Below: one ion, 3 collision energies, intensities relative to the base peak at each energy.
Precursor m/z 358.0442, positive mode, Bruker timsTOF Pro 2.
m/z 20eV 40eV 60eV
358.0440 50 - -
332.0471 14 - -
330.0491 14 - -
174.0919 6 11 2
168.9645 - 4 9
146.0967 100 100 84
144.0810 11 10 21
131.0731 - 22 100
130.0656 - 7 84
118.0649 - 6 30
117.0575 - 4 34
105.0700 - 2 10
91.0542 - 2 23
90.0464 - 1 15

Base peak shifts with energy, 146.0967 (C10H12N+) first, then 131.0731 (C9H9N+) at the top of the ramp.
1. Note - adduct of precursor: [M+H-H2O]+
2. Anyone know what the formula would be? C18H18BrNO3
3. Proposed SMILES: CC1Cc2ccccc2N1C(=O)COc1ccc(Br)cc1CO
